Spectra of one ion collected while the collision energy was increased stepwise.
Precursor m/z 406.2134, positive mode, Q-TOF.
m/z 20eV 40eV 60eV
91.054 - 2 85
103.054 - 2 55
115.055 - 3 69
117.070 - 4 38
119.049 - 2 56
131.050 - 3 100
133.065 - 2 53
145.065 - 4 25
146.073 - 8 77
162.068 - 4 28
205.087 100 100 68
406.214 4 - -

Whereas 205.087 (C12H13O3+) is the most intense fragment under gentle conditions, 131.050 (C9H7O+) prevails under harsh ones.
What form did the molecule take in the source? [M+H]+. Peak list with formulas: 205.087 C12H13O3+; 145.065 C10H9O+; 133.065 C9H9O+; 131.050 C9H7O+; 119.049 C8H7O+; 117.070 C9H9+; 115.055 C9H7+; 103.054 C8H7+. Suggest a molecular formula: C24H27N3O3. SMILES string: C=CCc1cc(C(=O)N2CCN(Cc3ccc(C#N)cc3)CC2)cc(OC)c1OC.
